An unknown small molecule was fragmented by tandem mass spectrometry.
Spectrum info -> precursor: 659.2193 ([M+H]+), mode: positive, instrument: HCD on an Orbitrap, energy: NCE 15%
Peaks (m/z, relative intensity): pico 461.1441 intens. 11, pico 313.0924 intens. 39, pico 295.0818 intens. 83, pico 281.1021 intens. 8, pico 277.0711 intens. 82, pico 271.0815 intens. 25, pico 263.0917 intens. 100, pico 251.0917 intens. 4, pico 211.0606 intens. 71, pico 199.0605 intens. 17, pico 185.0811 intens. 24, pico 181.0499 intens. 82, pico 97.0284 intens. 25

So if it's [M+H]+, the molecule itself is 659.2193 - 1.0073 = 658.2120 Da.
Got 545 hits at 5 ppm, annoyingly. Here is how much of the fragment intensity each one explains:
C25H39N8O7PS2 -0.1 ppm, 100%
C32H31FN8O5S -0.3 ppm, 100%
C29H38O17 +1.7 ppm, 100%
Candidate C29H38O17 preferred (+1.7 ppm, RDBE 11); candidates such as C25H39N8O7PS2 achieve the same coverage only with more heteroatom kinds.
The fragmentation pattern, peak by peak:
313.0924 C14H17O8+, loss of C15H22O9
295.0818 C14H15O7+, loss of C15H24O10
277.0711 C14H13O6+, loss of C15H26O11
271.0815 C12H15O7+, loss of C17H24O10
263.0917 C14H15O5+, loss of C15H24O12
211.0606 C10H11O5+, loss of C19H28O12
185.0811 C9H13O4+, loss of C20H26O13
181.0499 C9H9O4+, loss of C20H30O13
97.0284 C5H5O2+, loss of C24H34O15
Interpreted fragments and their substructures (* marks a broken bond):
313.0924 *C1OCC(O)(COC(=O)c2cc(OC)c(O)c(OC)c2)C1O
211.0606 *COC(=O)c1cc(OC)c(O)c(OC)c1
185.0811 *Oc1c(OC)cc(CO)cc1OC
181.0499 *C(=O)c1cc(OC)c(O)c(OC)c1
Can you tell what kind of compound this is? Tannins / Hydrolyzable tannins
This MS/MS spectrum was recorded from COc1cc(C(=O)OCC2(O)COC(OCC3OC(Oc4c(OC)cc(CO)cc4OC)C(O)C(O)C3O)C2O)cc(OC)c1O, which has the formula C29H38O17.
